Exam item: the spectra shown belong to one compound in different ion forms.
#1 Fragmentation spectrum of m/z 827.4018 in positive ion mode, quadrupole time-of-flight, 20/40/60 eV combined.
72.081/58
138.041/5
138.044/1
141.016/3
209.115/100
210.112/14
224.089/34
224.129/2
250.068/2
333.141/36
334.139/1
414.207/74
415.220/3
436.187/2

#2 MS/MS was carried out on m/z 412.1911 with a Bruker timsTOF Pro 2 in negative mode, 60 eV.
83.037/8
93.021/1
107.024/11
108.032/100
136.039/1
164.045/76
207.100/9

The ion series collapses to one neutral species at 413.1973 from 827.4018 as [2M+H]+; 413.1984 from 412.1911 as [M-H]-.
FORMULA	C20H24FN7O2
FRAGMENTS	from the [M-H]- precursor, 207.100 C8H11N6O-; 164.045 C7H6N3O2-; 108.032 C3H2N5-
SMILES	CC(C)C(NC(=O)NC1CCC(c2ccc(F)cc2)C1)c1nc(-c2nnc[nH]2)no1
NAME	3-[3-(4-fluorophenyl)cyclopentyl]-1-{2-methyl-1-[3-(4H-1,2,4-triazol-3-yl)-1,2,4-oxadiazol-5-yl]propyl}urea
